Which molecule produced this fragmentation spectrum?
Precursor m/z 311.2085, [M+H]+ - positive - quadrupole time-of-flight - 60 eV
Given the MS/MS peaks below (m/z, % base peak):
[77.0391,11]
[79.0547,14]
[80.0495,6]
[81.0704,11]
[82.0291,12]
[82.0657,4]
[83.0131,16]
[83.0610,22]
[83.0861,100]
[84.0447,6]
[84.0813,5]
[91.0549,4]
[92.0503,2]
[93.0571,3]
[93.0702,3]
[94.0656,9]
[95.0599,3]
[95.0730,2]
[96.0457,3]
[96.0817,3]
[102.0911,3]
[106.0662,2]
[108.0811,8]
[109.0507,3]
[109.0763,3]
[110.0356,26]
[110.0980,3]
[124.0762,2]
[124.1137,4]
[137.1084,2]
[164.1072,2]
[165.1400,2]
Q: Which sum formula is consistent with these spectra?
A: C15H26N4O3
Q: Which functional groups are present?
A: amide, alcohol
Q: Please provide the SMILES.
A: Cc1c(C(=O)NCC(C)(CO)CO)nnn1CC1CCCC1
